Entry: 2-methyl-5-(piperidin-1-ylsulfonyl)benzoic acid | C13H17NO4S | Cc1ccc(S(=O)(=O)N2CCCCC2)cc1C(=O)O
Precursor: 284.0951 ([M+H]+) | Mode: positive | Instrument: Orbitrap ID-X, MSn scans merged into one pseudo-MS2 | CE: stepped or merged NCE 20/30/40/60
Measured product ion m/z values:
# m/z (Th)	rel. int. [%]	annotation
84.080	100	C5H10N+
284.095	60	C13H18NO4S+
85.088	40	C5H11N+
79.054	17	C6H7+
135.044	12	C8H7O2+
65.038	12	C5H5+
95.049	9	C6H7O+
199.006	9	C8H7O4S+
56.049	9	C3H6N+
70.065	8	C4H8N+
77.039	7	C6H5+
153.054	5
91.054	4	C7H7+
51.023	4	C4H3+
123.022	4
238.089	4	C12H16NO2S+
149.012	4
